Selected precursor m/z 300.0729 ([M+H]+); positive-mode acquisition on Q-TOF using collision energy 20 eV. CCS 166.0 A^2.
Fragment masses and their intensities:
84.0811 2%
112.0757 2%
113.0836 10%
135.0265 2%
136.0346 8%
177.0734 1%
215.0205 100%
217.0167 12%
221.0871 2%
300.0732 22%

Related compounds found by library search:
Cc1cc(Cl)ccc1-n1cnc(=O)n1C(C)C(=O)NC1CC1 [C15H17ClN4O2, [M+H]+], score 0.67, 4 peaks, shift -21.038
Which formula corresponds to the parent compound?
C13H17NO3S2
Peak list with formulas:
215.0205 C9H11O2S2+, 136.0346 C8H8S+, 113.0836 C6H11NO+
In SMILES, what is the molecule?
C=CCNC(=O)C(C)Sc1ccc(S(C)(=O)=O)cc1
Can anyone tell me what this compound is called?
2-[(4-methanesulfonylphenyl)sulfanyl]-N-(prop-2-en-1-yl)propanamide
